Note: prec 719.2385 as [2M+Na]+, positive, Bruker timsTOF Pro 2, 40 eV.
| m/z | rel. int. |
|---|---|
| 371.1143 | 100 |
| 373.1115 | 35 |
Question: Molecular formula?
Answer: C18H21ClN2O3
